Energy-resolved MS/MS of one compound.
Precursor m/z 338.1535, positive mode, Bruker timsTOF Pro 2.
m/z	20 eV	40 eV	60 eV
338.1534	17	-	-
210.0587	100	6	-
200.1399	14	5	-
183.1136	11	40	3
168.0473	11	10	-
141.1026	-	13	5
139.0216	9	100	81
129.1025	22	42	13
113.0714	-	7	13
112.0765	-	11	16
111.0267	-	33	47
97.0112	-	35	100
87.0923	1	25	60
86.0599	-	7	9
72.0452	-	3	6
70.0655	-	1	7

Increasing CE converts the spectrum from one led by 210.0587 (C10H12NO2S+) to one led by 97.0112 (C5H5S+).
ADDUCT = [M+H]+
FRAGMENTS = 210.0587 C10H12NO2S+; 200.1399 C9H18N3O2+; 183.1136 C9H15N2O2+; 168.0473 C8H10NOS+; 141.1026 C7H13N2O+; 139.0216 C7H7OS+; 129.1025 C6H13N2O+; 113.0714 C5H9N2O+
FORMULA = C16H23N3O3S
SMILES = C1CN(C(C)=O)CCN1C(=O)CCNC(=O)CCc1ccsc1
